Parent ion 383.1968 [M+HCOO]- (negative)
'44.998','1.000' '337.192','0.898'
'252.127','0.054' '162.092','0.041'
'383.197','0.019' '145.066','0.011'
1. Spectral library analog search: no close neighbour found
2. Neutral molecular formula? C21H26N2O2
3. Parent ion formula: C22H27N2O4-
4. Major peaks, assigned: 337.192 C21H25N2O2-; 252.127 C16H16N2O-; 162.092 C10H12NO-
5. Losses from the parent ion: CH2O2 (formic acid from the adduct) to 337.192
6. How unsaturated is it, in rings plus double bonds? 10
7. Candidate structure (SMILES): Cc1ccccc1CCC(=O)NC(c1cccnc1)C1CCOCC1
8. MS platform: Orbitrap ID-X, MSn scans merged into one pseudo-MS2
9. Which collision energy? NCE 15/20/40/60 merged
